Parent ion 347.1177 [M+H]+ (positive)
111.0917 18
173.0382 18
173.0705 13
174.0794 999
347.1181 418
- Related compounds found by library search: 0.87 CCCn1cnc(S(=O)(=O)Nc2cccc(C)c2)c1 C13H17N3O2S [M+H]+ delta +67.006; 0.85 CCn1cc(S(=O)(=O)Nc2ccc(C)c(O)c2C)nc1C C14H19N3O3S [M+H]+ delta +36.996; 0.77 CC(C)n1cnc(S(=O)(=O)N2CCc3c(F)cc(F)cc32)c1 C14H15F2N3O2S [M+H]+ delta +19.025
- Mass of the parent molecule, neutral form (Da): 346.1100
- Formula: C16H18N4O3S
- Which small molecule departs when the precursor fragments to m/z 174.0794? C6H9N2O2S
- Identified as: N-(3-methyl-2-oxo-1,2-dihydroquinolin-6-yl)-1-(propan-2-yl)-1H-imidazole-4-sulfonamide
- Enter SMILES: c1(NS(=O)(=O)c2cn(C(C)C)cn2)ccc2[nH]c(=O)c(C)cc2c1
- Instrument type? Bruker timsTOF Pro 2
- CE: 20 eV
- Collision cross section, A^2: 187.9
